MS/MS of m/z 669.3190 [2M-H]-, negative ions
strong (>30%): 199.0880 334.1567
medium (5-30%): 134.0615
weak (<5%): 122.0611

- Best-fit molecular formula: C20H21N3O2
- Label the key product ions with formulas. 334.1567 C20H20N3O2-; 199.0880 C12H11N2O-; 134.0615 C8H8NO-; 122.0611 C7H8NO-
- What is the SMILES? C=CCn1cc(C(=O)NCc2c(C)cc(C)[nH]c2=O)c2ccccc21
- Which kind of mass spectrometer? Bruker timsTOF Pro 2
- CE: 20/40/60 eV combined
- Collision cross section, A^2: 245.3
